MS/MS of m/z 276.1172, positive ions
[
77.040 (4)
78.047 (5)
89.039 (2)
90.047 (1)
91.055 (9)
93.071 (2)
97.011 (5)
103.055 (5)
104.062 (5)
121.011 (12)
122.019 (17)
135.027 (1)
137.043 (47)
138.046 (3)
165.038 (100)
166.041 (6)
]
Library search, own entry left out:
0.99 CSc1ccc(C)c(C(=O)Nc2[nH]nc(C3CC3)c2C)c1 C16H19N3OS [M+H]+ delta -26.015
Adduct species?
[M+H]+
Which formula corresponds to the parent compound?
C14H17N3OS
Write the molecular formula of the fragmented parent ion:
C14H18N3OS+
Fragment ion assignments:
165.038 C9H9OS+; 137.043 C8H9S+; 122.019 C7H6S+; 121.011 C7H5S+; 103.055 C8H7+; 91.055 C7H7+; 77.040 C6H5+
Informative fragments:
77.040 = phenyl
Identify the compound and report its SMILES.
CSc1ccc(C)c(C(=O)Nc2[nH]nc(C)c2C)c1
MS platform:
Bruker timsTOF Pro 2
CE:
stepped 20/40/60 eV
CCS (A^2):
166.5
